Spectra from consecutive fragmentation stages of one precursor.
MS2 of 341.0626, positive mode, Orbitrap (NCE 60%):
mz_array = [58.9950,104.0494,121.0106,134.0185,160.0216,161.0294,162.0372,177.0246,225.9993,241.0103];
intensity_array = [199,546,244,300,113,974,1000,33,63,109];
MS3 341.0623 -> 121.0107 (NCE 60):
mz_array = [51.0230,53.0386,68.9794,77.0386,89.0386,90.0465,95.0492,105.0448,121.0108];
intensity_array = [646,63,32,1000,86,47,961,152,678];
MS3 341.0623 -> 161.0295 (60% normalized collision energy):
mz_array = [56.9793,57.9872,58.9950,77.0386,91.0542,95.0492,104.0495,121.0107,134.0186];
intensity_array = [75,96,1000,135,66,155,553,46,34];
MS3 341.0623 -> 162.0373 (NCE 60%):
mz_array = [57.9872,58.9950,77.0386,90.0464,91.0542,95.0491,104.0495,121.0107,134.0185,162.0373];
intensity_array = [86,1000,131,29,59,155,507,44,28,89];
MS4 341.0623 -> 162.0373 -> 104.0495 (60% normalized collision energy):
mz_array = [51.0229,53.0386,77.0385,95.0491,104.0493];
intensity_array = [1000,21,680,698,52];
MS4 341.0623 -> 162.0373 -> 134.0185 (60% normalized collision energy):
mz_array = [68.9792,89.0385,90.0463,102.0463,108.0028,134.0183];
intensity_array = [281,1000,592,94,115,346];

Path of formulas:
C14H17N2O4S2+ -(C5H10NO4S)-> C9H7NS+
C14H17N2O4S2+ -(C5H9NO4S)-> C9H8NS+ -(C2H2S)-> C7H6N+
C14H17N2O4S2+ -(C5H9NO4S)-> C9H8NS+ -(CH2N)-> C8H6S+
adduct: [M+H]+
formula: C14H16N2O4S2
smiles: CC(C)C(NS(=O)(=O)c1cnc(-c2ccccc2)s1)C(=O)O
